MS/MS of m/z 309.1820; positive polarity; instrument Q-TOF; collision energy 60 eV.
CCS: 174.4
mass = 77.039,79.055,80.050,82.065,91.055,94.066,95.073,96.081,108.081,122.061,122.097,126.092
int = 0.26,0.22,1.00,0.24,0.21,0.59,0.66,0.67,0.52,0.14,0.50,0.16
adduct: [M+H]+
formula: C16H24N2O4
smiles: COc1cccc(OCCN2CCCC(O)(CC(N)=O)C2)c1
name: 2-{3-hydroxy-1-[2-(3-methoxyphenoxy)ethyl]piperidin-3-yl}acetamide
